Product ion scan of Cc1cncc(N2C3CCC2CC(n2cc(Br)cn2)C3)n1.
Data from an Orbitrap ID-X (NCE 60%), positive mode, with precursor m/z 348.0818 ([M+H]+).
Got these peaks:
67.0541 100 C5H7+
91.0542 28 C7H7+
93.0698 55 C7H9+
110.0713 81 C5H8N3+
111.0553 14
122.0713 23 C6H8N3+
160.0871 24 C9H10N3+
202.1342 42 C12H16N3+
